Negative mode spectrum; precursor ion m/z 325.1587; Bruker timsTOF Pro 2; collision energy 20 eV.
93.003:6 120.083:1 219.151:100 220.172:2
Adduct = [M-H]-
Formula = C16H26N2O3S
Fragments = 219.151 C13H19N2O-, 93.003 C2H5O2S-
Smiles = CS(=O)(=O)CCN(CC(=O)Nc1cccc(CC)c1)C(C)C
